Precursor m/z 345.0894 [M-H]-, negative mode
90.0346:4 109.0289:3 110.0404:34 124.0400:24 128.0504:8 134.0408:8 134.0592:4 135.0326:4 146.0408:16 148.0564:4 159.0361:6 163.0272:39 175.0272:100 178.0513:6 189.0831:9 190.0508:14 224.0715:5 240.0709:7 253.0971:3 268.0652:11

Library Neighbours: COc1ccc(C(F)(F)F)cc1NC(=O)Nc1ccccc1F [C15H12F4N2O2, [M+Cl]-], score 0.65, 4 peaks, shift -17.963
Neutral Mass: 346.0965
Candidate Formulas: C17H15FN2O5 (+0.5 ppm), C14H20Cl2N4O2 (+1.0 ppm), C18H14N6S (-9.8 ppm); 100 CHNOPSFCl formulas within 10 ppm
Formula: C17H15FN2O5
Smiles: CN(C(=O)c1ccc(C(=O)O)o1)C1CCN(c2ccccc2F)C1=O
Name: 5-{[1-(2-fluorophenyl)-2-oxopyrrolidin-3-yl](methyl)carbamoyl}furan-2-carboxylic acid
Instrument: Bruker timsTOF Pro 2
Collision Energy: 40 eV
Ccs: 188.2
